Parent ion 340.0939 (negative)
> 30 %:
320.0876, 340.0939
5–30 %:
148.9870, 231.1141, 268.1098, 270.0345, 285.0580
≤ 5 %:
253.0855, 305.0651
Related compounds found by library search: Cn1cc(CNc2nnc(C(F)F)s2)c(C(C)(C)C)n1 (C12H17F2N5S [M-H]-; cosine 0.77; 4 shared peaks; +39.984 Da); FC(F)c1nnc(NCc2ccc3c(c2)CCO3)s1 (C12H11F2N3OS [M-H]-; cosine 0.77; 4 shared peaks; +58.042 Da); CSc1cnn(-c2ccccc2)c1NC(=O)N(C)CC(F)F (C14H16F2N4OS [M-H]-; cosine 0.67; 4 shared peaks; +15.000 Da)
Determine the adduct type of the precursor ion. [M-H]-
Determine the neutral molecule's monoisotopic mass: 341.1010
What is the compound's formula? C15H17F2N3O2S
Which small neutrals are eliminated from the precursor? FH (hydrogen fluoride) to 320.0876
Groups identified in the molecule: methoxy; benzene ring
Tentative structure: C=CCc1cc(CNc2nnc(C(F)F)s2)cc(OC)c1OC
Which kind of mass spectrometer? Bruker timsTOF Pro 2
Energy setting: 20 eV
CCS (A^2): 183.6
